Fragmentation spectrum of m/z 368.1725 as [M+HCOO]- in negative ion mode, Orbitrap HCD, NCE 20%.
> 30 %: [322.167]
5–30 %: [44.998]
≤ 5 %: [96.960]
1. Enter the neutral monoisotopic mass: 323.1746
2. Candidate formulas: C18H21N5O (-1.0 ppm), C10H25N7O3S (+1.0 ppm), C13H21F4N5 (+3.1 ppm), C15H27F2NO2S (+3.8 ppm); 11 CHNOPSFCl formulas within 5 ppm
3. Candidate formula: C18H21N5O
4. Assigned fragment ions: 322.167 C18H20N5O-
5. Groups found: amide; benzene ring; pyrazole
6. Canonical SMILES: C(c1cccc(C(=O)Nc2c(C)n[nH]c2C)c1)n1nc(C)cc1C
